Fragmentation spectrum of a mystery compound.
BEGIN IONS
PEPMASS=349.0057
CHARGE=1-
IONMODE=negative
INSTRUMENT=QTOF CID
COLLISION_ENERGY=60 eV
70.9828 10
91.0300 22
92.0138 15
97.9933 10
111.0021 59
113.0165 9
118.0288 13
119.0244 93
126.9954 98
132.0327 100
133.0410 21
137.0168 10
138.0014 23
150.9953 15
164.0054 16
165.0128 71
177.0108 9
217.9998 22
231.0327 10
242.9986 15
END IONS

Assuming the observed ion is [M-H]-, M is 349.0057 + 1.0073 = 350.0130 Da.
Elemental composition C15H11ClN2O4S (+0.5 ppm, RDBE 11), picked from 144 formulas within 10 ppm.
Product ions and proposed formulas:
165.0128 C7H5N2OS-, loss of C8H5ClO3
164.0054 C7H4N2OS-, loss of C8H6ClO3
150.9953 C8H4ClO-, loss of C7H6N2O3S
137.0168 C8H6Cl-, loss of C7H4N2O4S
126.9954 C6H4ClO-, loss of C9H6N2O3S
113.0165 C6H6Cl-, loss of C9H4N2O4S
111.0021 C4H3N2S-, loss of C11H7ClO4
92.0138 C5H2NO-, loss of C10H8ClNO3S
Substructures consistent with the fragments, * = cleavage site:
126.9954 *Oc1ccc(Cl)cc1*
113.0165 *c1ccc(Cl)cc1*
111.0021 *NCc1nc(*)cs1
The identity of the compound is n1c(C(=O)O)csc1CNC(=O)C1=Cc2cc(Cl)ccc2OC1, formula C15H11ClN2O4S.
